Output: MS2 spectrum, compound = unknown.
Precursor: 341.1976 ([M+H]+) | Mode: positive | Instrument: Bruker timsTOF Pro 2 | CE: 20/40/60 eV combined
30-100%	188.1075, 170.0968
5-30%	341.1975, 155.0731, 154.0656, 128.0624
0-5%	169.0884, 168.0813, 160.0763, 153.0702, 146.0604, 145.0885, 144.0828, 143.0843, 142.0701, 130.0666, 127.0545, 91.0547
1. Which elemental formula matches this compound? C19H24N4O2
2. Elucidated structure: Cc1ccc(N2CCCC2)c(C(=O)NC2CC(O)C2n2cccn2)c1
